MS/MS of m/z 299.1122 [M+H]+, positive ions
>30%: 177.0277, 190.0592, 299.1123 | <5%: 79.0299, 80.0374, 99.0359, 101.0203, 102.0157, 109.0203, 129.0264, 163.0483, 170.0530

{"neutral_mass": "298.1041", "formula": "C13H13F3N4O", "groups": "amide, pyridine, pyrazole, trifluoromethyl", "smiles": "Cc1cccc(N(C)C(=O)c2cc(C(F)(F)F)n(C)n2)n1", "name": "N,1-dimethyl-N-(6-methylpyridin-2-yl)-5-(trifluoromethyl)-1H-pyrazole-3-carboxamide", "instrument": "Bruker timsTOF Pro 2", "collision_energy": "20/40/60 eV combined", "ccs": "162.9"}
